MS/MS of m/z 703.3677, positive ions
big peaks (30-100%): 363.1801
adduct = [2M+Na]+
neutral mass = 340.1899
formula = C19H24N4O2
fragments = 363.1801 C19H24N4NaO2+
instrument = Bruker timsTOF Pro 2
collision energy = 40 eV
ccs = 273.0
